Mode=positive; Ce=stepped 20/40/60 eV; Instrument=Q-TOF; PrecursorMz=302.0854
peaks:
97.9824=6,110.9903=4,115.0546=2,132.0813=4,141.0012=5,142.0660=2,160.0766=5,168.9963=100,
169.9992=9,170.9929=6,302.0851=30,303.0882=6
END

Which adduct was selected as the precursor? [M+H]+. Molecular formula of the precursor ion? C16H16NO3S+. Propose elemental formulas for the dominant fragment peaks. 168.9963 C7H5O3S+; 160.0766 C10H10NO+; 97.9824 C4H2OS+. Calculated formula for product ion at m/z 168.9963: C7H5O3S+. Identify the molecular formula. C16H15NO3S. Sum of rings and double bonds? 10. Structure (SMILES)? c1cccc2c1N(C(=O)c1ccc(C(=O)OC)s1)C(C)C2.
